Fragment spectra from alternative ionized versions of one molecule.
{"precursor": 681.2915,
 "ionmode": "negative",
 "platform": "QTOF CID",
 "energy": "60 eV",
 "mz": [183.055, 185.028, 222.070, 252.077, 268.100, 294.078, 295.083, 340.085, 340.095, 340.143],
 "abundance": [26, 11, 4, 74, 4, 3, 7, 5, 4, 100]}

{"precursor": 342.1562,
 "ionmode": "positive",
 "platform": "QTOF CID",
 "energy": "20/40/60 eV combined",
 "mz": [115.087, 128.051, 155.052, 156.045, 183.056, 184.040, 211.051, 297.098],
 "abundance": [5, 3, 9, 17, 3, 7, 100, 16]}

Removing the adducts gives 341.1494 from 681.2915 as [2M-H]-; 341.1489 from 342.1562 as [M+H]+.
What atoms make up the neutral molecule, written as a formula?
C17H19N5O3
Which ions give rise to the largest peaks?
from the [2M-H]- precursor, 340.143 C17H18N5O3-, 295.083 C15H11N4O3-, 252.077 C14H10N3O2-, 183.055 C11H7N2O-
What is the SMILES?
N(CCNC(=O)c1c[nH]nc1-c1cc2ccccc2o1)C(=O)N(C)C
